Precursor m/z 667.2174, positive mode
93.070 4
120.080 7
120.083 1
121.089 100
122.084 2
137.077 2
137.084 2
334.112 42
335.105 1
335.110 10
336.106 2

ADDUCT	[2M+H]+
NEUTRAL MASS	333.1035
FORMULA	C17H19NO4S
SMILES	Cc1cccc(N(C)S(=O)(=O)c2ccc(CCC(=O)O)cc2)c1
NAME	3-{4-[methyl(3-methylphenyl)sulfamoyl]phenyl}propanoic acid
INSTRUMENT	Bruker timsTOF Pro 2
COLLISION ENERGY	stepped 20/40/60 eV
CCS	239.3
